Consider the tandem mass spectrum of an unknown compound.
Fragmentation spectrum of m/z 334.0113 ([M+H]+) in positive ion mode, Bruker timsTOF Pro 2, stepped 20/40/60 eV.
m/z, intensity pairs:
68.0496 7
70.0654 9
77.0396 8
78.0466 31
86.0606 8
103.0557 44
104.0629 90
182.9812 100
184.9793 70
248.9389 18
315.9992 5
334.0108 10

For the [M+H]+ case the neutral comes to 334.0113 - 1.0073 = 333.0040 Da.
The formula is C12H16BrNO3S (+1.8 ppm, RDBE 5).
Main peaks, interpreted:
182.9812 C8H8Br+, loss of C4H9NO3S
104.0629 C8H8+, loss of C4H9BrNO3S
103.0557 C8H7+, loss of C4H10BrNO3S
86.0606 C4H8NO+, loss of C8H9BrO2S
77.0396 C6H5+, loss of C6H12BrNO3S; phenyl
70.0654 C4H8N+, loss of C8H9BrO3S; pyrrolinium (proline/pyrrolidine immonium)
68.0496 C4H6N+, loss of C8H11BrO3S
Pieces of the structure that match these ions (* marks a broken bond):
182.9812 *c1c(C)cc(Br)cc1C
104.0629 *c1cc(C)c(*)c(C)c1
103.0557 *c1cc(C)c(*)c(C)c1
86.0606 *N1CCC(O)C1
Our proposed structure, Cc1cc(Br)cc(C)c1S(=O)(=O)N1CCC(O)C1, matches the formula C12H16BrNO3S.
